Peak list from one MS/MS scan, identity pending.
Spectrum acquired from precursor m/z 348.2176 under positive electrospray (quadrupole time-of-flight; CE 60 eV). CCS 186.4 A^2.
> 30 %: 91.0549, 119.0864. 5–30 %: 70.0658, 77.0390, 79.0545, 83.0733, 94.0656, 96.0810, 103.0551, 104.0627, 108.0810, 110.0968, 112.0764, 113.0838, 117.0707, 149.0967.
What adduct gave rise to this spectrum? [M+H]+
Which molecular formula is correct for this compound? C20H29NO4
List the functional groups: amide; alcohol; benzene ring; pyrrolidine
Structure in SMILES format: C(=O)(COc1c(C)cc(C)cc1C)N1CCCC1C1COCCC1O
Molecule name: 1-[2-(4-hydroxyoxan-3-yl)pyrrolidin-1-yl]-2-(2,4,6-trimethylphenoxy)ethan-1-one
